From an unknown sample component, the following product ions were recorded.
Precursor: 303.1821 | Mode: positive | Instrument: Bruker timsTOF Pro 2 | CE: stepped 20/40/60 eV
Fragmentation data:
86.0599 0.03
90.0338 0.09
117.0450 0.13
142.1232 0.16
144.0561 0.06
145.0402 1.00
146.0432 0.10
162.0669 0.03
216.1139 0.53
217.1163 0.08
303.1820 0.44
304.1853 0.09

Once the [M+H]+ adduct is accounted for, M = 303.1821 - 1.0073 = 302.1748 Da.
Against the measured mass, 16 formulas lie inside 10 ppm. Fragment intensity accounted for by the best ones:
C8H24ClFN8O +0.9 ppm, 67%
C16H22N4O2 +1.8 ppm, 88%
C11H23ClN8 +4.6 ppm, 76%
Top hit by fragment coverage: C16H22N4O2 [+1.8 ppm, RDBE 8]
Interpretation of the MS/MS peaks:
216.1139 C12H14N3O+, loss of morpholine (C4H9NO)
162.0669 C8H8N3O+, loss of C8H15NO
145.0402 C8H5N2O+, loss of C8H18N2O
144.0561 C8H6N3+, loss of C8H17NO2
142.1232 C8H16NO+, loss of C8H7N3O
117.0450 C7H5N2+, loss of C9H18N2O2
Bond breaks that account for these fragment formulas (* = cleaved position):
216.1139 *CC(C)(C)NC(=O)c1cnn2ccccc12
162.0669 *NC(=O)c1cnn2ccccc12
145.0402 *C(=O)c1cnn2ccccc12
142.1232 *C(C)(C)CN1CCOCC1
Structure: CC(C)(CN1CCOCC1)NC(=O)c1cnn2ccccc12 (C16H22N4O2).
